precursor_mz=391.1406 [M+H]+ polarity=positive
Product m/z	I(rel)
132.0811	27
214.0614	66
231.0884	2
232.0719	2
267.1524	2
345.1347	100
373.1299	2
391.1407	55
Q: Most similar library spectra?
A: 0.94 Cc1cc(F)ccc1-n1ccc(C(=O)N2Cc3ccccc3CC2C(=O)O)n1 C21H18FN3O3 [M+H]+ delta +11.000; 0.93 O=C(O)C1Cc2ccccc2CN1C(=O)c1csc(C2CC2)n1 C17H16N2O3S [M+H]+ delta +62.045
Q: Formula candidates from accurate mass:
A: C21H18N4O4 (+1.3 ppm), C12H23N8O3PS (-4.7 ppm), C13H23ClN8O2S (-5.1 ppm), C15H31ClO5S2 (+8.2 ppm); 144 CHNOPSFCl formulas within 10 ppm
Q: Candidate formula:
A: C21H18N4O4
Q: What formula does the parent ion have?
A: C21H19N4O4+
Q: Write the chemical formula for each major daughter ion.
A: 345.1347 C20H17N4O2+; 214.0614 C11H8N3O2+; 132.0811 C9H10N+
Q: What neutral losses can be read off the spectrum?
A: CH2O2 (formic acid (or H2O + CO)) to 345.1347
Q: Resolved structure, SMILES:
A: NC(=O)c1cc(C(=O)N2Cc3ccccc3CC2C(=O)O)nn1-c1ccccc1
Q: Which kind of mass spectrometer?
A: Bruker timsTOF Pro 2
Q: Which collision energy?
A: 20 eV
Q: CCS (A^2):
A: 195.7
